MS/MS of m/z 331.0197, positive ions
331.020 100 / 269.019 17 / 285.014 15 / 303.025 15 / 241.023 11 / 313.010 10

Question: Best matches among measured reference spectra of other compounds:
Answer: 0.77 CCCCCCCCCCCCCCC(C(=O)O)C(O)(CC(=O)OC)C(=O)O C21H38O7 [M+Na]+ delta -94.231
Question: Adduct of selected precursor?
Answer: [M+H]+
Question: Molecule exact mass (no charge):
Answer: 330.0124
Question: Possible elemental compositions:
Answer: C14H6N2O8 (0.0 ppm), C10H3ClN10O2 (-1.4 ppm), C13H4F2N6OS (-3.4 ppm), C10H13F2O6PS (-4.3 ppm); 61 CHNOPSFCl formulas within 5 ppm
Question: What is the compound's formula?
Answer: C14H6N2O8
Question: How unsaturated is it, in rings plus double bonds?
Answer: 13
Question: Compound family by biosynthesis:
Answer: Alkaloids; Nicotinic acid alkaloids
Question: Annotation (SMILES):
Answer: O=C(O)c1cc(C(=O)O)c2c(n1)C(=O)C(=O)c1cc(C(=O)O)[nH]c1-2
Question: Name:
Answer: pyrroloquinoline quinone
Question: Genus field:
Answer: Theonella
Question: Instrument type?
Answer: Orbitrap ID-X
Question: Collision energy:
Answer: NCE 20
